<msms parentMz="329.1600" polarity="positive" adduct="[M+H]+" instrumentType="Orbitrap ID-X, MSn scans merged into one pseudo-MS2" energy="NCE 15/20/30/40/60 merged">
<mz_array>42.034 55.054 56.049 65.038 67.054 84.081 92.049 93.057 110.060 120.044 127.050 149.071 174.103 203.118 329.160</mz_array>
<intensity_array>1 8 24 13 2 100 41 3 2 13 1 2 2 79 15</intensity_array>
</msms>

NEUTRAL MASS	328.1535
PRECURSOR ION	C17H21N4O3+
FRAGMENTS	203.118 C12H15N2O+; 120.044 C7H6NO+; 92.049 C6H6N+; 84.081 C5H10N+; 65.038 C5H5+; 56.049 C3H6N+; 55.054 C4H7+
DIAGNOSTIC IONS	84.081 = tetrahydropyridinium (piperidine type)
FORMULA	C17H20N4O3
RDBE	10
GROUPS	amide, methoxy, pyridine, piperidine
SMILES	COc1nccnc1OC1CCCN(C(=O)Cc2cccnc2)C1
